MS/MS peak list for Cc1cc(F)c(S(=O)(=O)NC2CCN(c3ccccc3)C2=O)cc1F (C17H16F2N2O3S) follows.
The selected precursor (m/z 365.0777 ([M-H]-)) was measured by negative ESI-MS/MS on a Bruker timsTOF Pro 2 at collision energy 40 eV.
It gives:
peak_mz: 107.0300,127.0360,141.0520,148.0564,190.9992,212.0182,232.0246
I(rel): 17,100,14,14,6,65,17
ion: C7H4F-,C7H5F2-,-,-,C7H5F2O2S-,C9H7FNO2S-,C9H8F2NO2S-
